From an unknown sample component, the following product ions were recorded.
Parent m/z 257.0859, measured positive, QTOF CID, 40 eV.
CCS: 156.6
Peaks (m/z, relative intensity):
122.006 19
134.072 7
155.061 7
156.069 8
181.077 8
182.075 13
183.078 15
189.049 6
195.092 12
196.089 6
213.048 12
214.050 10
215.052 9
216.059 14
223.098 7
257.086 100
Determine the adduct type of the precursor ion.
[M+H]+
Which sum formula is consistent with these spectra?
C13H12N4S
Annotation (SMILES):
Cc1nnc(SCc2ccncc2)c(C#N)c1C
Compound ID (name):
5,6-dimethyl-3-{[(pyridin-4-yl)methyl]sulfanyl}pyridazine-4-carbonitrile
